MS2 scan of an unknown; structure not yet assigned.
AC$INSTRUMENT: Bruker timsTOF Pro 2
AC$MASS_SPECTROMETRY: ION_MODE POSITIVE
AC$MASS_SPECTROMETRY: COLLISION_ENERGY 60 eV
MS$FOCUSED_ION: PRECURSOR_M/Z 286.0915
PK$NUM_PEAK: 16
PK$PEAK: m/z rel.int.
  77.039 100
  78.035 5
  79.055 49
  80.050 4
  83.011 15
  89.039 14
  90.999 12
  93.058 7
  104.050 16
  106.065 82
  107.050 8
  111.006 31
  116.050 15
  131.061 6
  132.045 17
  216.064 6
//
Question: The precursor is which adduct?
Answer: [M+H]+
Question: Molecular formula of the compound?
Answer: C11H10F3N5O
Question: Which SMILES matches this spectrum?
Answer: O=C(CC(F)(F)F)Nc1cccc(Cc2nn[nH]n2)c1
